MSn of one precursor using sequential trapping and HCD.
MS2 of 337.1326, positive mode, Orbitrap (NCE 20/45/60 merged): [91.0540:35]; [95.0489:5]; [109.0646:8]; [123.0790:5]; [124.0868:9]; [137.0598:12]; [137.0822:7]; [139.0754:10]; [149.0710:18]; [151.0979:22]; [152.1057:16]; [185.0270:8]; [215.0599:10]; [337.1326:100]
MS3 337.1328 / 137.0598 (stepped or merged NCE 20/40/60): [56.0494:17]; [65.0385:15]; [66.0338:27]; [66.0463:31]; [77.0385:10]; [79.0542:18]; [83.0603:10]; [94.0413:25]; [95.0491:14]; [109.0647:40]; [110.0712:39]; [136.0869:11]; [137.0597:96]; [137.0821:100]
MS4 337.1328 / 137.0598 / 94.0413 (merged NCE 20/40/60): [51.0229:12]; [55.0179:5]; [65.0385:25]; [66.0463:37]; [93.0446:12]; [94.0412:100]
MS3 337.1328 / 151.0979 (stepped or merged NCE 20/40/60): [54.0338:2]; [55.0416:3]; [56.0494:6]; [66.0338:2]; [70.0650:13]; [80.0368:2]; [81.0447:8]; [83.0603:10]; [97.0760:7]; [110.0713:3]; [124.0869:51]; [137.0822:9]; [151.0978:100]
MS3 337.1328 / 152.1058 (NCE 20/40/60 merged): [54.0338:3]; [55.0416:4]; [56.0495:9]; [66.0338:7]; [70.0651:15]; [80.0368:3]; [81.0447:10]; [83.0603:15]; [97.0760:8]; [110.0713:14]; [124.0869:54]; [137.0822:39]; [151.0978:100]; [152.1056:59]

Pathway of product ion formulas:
C15H21N4O3S+, minus C8H10O3S gives C7H11N4+
C15H21N4O3S+, minus C8H9O3S gives C7H12N4+
Fragmented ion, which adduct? [M+H]+. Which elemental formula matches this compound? C15H20N4O3S. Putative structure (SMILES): COc1ccc(S(=O)(=O)NCc2nccc(N(C)C)n2)cc1C.
